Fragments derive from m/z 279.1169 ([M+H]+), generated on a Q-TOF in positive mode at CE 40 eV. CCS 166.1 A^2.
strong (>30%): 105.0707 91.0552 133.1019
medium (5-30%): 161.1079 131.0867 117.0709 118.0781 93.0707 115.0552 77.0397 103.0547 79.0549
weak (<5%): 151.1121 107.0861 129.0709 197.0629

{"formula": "C14H18N2O2S", "smiles": "c1(C(C)(C)C)ccc(S(=O)(=O)n2ccnc2C)cc1", "name": "1-(4-tert-butylbenzenesulfonyl)-2-methyl-1H-imidazole"}
